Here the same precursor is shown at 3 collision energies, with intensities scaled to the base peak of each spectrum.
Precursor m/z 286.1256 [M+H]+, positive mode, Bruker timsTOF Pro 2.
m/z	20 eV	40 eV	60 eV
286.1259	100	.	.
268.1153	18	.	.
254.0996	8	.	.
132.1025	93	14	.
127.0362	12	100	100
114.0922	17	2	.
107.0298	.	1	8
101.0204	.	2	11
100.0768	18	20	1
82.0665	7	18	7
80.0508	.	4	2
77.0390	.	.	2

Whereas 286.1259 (C14H18F2NO3+) is the most intense fragment under gentle conditions, 127.0362 (C7H5F2+) prevails under harsh ones.
{"formula": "C14H17F2NO3", "smiles": "COC1CC(CO)N(C(=O)Cc2c(F)cccc2F)C1", "name": "2-(2,6-difluorophenyl)-1-[(2S,4R)-2-(hydroxymethyl)-4-methoxypyrrolidin-1-yl]ethan-1-one"}
